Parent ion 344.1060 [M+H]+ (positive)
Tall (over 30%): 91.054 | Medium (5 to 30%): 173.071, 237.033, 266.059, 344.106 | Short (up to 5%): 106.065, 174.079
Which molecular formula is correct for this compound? C17H17N3O3S. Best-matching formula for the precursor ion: C17H18N3O3S+. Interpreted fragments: 266.059 C11H12N3O3S+; 173.071 C10H9N2O+; 91.054 C7H7+. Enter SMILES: CCc1nnc(-c2cccc(S(=O)(=O)NCc3ccccc3)c2)o1. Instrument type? Orbitrap ID-X. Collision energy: NCE 30.
